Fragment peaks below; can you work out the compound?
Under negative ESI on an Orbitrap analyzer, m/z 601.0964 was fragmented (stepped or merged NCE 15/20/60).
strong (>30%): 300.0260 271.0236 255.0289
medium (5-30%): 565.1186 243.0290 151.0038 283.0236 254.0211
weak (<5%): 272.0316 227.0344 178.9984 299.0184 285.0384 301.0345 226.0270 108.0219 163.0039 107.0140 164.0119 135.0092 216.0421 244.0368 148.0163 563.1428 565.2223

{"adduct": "[M+Cl]-", "neutral_mass": "566.1272", "precursor_ion": "C25H26ClO15-", "fragments": "565.1186 C25H25O15-; 255.0289 C14H7O5-; 151.0038 C7H3O4-", "neutral_losses": "ClH (hydrogen chloride) to 565.1186", "diagnostic_ions": "151.0038 = flavonoid A-ring RDA ion (1,3A-)", "formula": "C25H26O15", "rdbe": "13", "class": "Flavonoid glycosides", "np_class": "Shikimates and Phenylpropanoids / Flavonoids", "groups": "phenol, alcohol, glycoside, benzene ring", "name": "Quercetin 3-xylosyl-(1->2)-alpha-L-arabinofuranoside", "smiles": "O=c1c(OC2OC(CO)C(O)C2OC2OCC(O)C(O)C2O)c(-c2ccc(O)c(O)c2)oc2cc(O)cc(O)c12", "reported_from": "Persoonia gunnii, Cenarrhenes nitida, Bellendena montana and others"}
